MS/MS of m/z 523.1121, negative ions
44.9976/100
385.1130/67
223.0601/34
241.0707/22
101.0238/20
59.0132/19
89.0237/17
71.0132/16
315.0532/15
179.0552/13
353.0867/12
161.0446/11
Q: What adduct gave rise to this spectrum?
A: [M+HCOO]-
Q: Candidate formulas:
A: C32H18N2OS (-0.2 ppm), C19H26O12S (-1.3 ppm), C15H23ClN8O6S (-2.3 ppm); 216 CHNOPSFCl formulas within 5 ppm
Q: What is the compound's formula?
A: C19H26O12S
Q: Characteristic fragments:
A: 59.0132 = acetate or sugar cross-ring ion
Q: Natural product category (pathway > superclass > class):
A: Terpenoids; Monoterpenoids
Q: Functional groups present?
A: ester, alcohol, methoxy, thioether, glycoside
Q: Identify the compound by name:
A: Paederosidic acid methyl ester
Q: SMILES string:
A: C1(O)C(CO)OC(OC2OC=C(C(=O)OC)C3C(O)C=C(COC(=O)SC)C23)C(O)C1O
Q: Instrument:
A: Orbitrap ID-X
Q: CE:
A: NCE 20/30/60 merged
